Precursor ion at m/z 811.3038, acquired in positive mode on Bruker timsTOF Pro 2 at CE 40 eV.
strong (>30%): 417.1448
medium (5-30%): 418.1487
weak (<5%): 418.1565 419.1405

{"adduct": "[2M+Na]+", "formula": "C22H23ClN4O", "fragments": "417.1448 C22H23ClN4NaO+"}
